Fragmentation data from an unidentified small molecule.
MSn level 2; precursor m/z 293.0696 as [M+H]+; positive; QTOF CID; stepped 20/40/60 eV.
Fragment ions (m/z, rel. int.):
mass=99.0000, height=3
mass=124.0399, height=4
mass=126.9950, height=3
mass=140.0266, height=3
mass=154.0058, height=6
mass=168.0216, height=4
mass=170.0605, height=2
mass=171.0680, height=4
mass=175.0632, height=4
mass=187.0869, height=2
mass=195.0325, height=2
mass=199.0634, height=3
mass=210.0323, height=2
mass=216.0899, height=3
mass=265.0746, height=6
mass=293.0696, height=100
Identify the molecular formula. C14H13ClN2O3. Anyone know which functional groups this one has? amide, benzene ring, aryl chloride. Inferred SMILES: Cc1nc(C)c(C(=O)N2CCOc3ccc(Cl)cc32)o1.
